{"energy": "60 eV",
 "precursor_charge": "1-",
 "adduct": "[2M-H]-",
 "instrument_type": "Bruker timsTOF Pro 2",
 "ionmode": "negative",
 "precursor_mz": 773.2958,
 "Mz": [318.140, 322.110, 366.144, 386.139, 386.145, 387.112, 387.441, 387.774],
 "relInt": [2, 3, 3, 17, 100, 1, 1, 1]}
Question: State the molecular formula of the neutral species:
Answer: C19H19F2N5O2
